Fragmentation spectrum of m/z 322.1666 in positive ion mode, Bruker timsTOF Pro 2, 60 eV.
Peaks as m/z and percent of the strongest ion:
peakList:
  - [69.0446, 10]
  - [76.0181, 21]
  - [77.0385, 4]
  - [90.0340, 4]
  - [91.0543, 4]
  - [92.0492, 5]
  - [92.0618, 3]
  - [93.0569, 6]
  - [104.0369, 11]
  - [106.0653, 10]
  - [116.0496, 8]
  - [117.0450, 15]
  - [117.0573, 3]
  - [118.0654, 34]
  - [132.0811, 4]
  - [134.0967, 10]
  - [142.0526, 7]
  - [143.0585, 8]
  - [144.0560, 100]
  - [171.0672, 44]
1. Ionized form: [M+H]+
2. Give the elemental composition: C18H19N5O
3. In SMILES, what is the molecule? CC(CNc1ccccc1)NC(=O)c1cc(-n2cccn2)ccn1
4. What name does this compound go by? N-[1-(phenylamino)propan-2-yl]-4-(1H-pyrazol-1-yl)pyridine-2-carboxamide
